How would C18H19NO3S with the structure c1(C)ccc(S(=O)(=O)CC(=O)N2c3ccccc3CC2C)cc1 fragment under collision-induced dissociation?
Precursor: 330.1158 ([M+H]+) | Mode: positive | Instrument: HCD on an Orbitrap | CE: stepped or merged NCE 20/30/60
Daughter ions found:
43.0177 3
91.0539 21
93.0570 3
106.0648 28
109.0645 20
118.0648 28
132.0805 5
133.0884 9
134.0962 100
142.0649 11
155.0159 26
157.0884 6
160.0755 15
175.0990 46
330.1153 80
